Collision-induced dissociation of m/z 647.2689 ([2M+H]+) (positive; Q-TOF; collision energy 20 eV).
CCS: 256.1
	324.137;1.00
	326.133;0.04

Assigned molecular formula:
C15H21N3O3S
